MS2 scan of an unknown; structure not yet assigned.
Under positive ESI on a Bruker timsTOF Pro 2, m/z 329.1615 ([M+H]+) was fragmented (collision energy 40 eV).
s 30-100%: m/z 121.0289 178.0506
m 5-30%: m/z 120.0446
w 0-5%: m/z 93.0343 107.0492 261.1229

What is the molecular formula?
C17H20N4O3
Annotated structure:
NC(=O)COc1ccc(C(=O)N2CCCC(n3ccnc3)C2)cc1
